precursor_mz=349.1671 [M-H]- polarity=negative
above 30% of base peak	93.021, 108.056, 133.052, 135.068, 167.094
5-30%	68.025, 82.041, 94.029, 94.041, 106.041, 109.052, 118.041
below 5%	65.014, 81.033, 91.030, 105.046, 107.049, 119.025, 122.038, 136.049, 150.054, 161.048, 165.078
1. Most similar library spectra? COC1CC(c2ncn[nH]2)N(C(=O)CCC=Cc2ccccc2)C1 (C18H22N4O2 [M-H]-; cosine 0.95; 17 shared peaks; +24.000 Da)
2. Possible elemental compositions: C20H22N4O2 (+0.3 ppm), C12H23F5N4O2 (+0.7 ppm), C14H27ClF4N2O (-1.2 ppm), C13H27N4O5P (+7.1 ppm), C17H32ClO3P (-9.7 ppm); 45 CHNOPSFCl formulas within 10 ppm
3. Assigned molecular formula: C20H22N4O2
4. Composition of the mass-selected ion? C20H21N4O2-
5. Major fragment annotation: 167.094 C7H11N4O-, 135.068 C6H7N4-, 133.052 C6H5N4-, 118.041 C6H4N3-, 109.052 C4H5N4-, 108.056 C5H6N3-, 93.021 C3HN4-, 68.025 C2H2N3-
6. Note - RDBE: 12
7. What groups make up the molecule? amide; methoxy; benzene ring; pyrrolidine
8. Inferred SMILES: COC1CC(c2ncn[nH]2)N(C(=O)C(C)c2ccc3ccccc3c2)C1
9. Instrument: Bruker timsTOF Pro 2
10. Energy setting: 60 eV
11. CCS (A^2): 192.9
